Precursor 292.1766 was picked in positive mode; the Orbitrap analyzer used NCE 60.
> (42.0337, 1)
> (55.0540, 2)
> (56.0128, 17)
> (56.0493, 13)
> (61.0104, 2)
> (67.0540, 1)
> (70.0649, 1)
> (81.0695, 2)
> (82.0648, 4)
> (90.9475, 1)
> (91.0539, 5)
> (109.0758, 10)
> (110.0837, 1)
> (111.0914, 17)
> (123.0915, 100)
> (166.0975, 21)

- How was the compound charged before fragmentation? [M+H]+
- Formula: C14H21N5O2
- Deduced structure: CCc1onc(C)c1NC(=O)NCc1c(C)nn(C)c1C
